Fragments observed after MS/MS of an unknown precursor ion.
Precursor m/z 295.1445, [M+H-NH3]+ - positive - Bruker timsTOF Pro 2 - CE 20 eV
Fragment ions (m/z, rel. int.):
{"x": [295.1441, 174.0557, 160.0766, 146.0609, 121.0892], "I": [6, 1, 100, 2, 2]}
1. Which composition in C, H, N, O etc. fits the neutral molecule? C18H21N3O2
2. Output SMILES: C(Nc1cccc(C)c1C(N)=O)C(=O)N(CC)c1ccccc1
